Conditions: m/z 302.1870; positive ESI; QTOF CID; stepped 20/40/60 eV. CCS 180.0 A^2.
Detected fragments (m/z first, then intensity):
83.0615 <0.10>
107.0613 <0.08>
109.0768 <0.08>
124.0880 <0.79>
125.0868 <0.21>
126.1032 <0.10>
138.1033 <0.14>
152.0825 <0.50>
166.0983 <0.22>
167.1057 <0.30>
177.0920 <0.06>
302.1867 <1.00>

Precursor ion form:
[M+H]+
Molecular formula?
C17H23N3O2
What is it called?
N-(1,3,4-trimethyl-1H-pyrazol-5-yl)-2-(2,4,6-trimethylphenoxy)acetamide
Write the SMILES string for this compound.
Cc1cc(C)c(OCC(=O)Nc2c(C)c(C)nn2C)c(C)c1
